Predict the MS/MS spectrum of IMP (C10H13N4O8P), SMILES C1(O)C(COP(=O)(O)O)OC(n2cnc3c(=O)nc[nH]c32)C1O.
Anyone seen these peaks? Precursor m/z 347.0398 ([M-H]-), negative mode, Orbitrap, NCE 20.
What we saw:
strong (>30%): 78.9585 347.0383
medium (5-30%): 96.9692 211.0009
